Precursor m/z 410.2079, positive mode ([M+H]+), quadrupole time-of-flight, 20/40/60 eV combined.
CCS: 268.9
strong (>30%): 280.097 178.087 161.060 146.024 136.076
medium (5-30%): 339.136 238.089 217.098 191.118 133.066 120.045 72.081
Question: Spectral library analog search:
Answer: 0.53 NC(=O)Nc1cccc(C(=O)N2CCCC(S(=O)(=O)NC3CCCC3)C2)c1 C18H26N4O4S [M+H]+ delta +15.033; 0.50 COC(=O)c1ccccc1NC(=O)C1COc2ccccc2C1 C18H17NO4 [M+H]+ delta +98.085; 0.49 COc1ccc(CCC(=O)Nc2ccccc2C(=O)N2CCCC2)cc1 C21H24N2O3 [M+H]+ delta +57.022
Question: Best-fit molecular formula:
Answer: C23H27N3O4
Question: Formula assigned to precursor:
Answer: C23H28N3O4+
Question: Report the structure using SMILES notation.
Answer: COc1ccc(C(CC(=O)Nc2ccccc2C(=O)N2CCCC2)NC(C)=O)cc1
